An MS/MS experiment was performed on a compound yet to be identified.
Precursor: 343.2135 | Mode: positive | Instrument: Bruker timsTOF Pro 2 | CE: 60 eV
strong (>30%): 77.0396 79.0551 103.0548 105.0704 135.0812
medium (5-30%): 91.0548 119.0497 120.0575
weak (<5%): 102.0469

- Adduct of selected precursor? [M+H]+
- Neutral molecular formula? C19H26N4O2
- Identify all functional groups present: amide; methoxy; benzene ring
- What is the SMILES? CCc1c(NC(=O)C(C)C2CC2)nnn1CCc1ccc(OC)cc1
